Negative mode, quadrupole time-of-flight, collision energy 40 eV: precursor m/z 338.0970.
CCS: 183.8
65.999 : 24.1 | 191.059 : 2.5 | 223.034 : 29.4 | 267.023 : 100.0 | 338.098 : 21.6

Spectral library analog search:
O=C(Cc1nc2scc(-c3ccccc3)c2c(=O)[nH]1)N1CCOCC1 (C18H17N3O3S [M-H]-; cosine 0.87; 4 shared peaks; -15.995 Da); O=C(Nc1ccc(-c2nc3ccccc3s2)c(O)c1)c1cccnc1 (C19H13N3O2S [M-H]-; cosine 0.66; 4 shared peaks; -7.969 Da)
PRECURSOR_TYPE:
[M-H]-
Provide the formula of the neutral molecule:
C18H17N3O2S
Annotated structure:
O=C(Cc1nc2scc(-c3ccccc3)c2c(=O)[nH]1)N1CCCC1
